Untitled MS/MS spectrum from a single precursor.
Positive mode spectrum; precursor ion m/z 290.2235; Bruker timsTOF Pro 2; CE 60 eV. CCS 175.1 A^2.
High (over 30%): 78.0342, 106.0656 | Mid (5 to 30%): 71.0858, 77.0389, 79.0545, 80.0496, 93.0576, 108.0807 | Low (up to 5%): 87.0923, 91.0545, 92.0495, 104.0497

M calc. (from [M+H]+): 290.2235 - 1.0073 = 289.2162 Da
Tolerance 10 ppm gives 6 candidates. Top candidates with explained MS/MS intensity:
C14H28FN3O2 -1.1 ppm, 3%
C17H27N3O +2.8 ppm, 100%
C10H24FN9 +8.1 ppm, 30%
Preferred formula C17H27N3O -- +2.8 ppm, RDBE 6, strongest fragment support.
Peak-by-peak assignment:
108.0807 C7H10N+, loss of C10H18N2O
106.0656 C7H8N+, loss of C10H20N2O
93.0576 C6H7N+, loss of C11H21N2O
80.0496 C5H6N+, loss of C12H22N2O
79.0545 C6H7+, loss of C11H21N3O
78.0342 C5H4N+, loss of C12H24N2O
77.0389 C6H5+, loss of C11H23N3O
Fragment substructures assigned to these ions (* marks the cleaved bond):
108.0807 *C(C)c1cccnc1
106.0656 *C(C)c1cccnc1
93.0576 *C(*)c1cccnc1
80.0496 *c1cccnc1
With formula C17H27N3O, the structure that explains the spectrum is CCC(C)(C)C(=O)N1CCN(C(C)c2cccnc2)CC1.
